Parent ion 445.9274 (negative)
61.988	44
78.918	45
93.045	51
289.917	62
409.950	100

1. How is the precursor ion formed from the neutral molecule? [M+Cl]-
2. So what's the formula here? C15H15Br2N3O
3. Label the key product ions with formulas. 409.950 C15H14Br2N3O-; 289.917 C9H10Br2N-; 93.045 C5H5N2-
4. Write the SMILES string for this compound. CC(C)c1cc(Br)c(NC(=O)Nc2cccnc2)c(Br)c1
5. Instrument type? Orbitrap ID-X
6. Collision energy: stepped or merged NCE 15/20/60
